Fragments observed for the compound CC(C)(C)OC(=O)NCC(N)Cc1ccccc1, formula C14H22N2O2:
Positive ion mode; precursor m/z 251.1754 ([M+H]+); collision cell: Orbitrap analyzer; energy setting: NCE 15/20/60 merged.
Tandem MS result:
HIGH:
195.113 [C10H15N2O2+], 91.054 [C7H7+], 134.096 [C9H12N+], 151.123 [C9H15N2+], 117.070 [C9H9+]
MID:
74.024 [C2H4NO2+], 178.086 [C10H12NO2+]
LOW:
115.055 [C9H7+]
